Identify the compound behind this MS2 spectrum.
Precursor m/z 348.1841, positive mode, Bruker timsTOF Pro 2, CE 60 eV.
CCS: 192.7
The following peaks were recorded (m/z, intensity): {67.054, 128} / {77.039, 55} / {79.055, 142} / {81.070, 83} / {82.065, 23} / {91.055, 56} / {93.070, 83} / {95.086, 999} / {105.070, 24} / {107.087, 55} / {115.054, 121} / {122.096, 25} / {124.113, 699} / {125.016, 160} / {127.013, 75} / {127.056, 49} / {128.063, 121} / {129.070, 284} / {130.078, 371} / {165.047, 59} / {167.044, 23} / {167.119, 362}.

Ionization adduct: [M+H]+. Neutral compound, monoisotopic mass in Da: 347.1764. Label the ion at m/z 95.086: C7H11+. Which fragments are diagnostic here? 125.016 = chlorobenzyl. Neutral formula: C19H26ClN3O. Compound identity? 1-(octahydro-1H-isoindol-5-yl)-3-[(1r,3r)-3-(2-chlorophenyl)cyclobutyl]urea. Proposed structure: O=C(NC1CC(c2ccccc2Cl)C1)NC1CCC2CNCC2C1.
